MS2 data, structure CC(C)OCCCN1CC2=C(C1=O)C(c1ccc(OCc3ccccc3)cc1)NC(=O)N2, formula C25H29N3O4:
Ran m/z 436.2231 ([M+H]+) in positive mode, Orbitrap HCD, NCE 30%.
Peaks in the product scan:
164.0447	15.0
192.0764	100.0
210.0869	46.4
252.1334	16.6
376.1652	7.4
